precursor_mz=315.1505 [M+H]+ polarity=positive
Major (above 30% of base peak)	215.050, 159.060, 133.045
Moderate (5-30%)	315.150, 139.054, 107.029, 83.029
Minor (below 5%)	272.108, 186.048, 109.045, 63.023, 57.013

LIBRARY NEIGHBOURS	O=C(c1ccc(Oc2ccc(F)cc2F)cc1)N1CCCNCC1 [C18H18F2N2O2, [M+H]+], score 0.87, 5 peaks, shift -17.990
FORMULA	C18H19FN2O2
PRECURSOR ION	C18H20FN2O2+
DIAGNOSTIC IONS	109.045 = fluorobenzyl
SMILES	c1cc(Oc2ccc(C(=O)N3CCCNCC3)cc2)ccc1F
INSTRUMENT	Orbitrap ID-X, MSn scans merged into one pseudo-MS2
COLLISION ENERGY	merged NCE 20/30/40/60
